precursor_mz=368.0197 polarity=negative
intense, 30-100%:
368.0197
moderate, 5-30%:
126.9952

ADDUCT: [M-H]-
NEUTRAL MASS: 369.0283
FORMULA: C15H13Cl2N3O4
PRECURSOR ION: C15H12Cl2N3O4-
FRAGMENTS: 126.9952 C6H4ClO-
NAME: 2-(2-aminoethoxy)-5-chloro-N-(2-chloro-4-nitrophenyl)benzamide
SMILES: NCCOc1ccc(Cl)cc1C(=O)Nc1ccc([N+](=O)[O-])cc1Cl
INSTRUMENT: Orbitrap ID-X
COLLISION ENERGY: NCE 20/30/60 merged
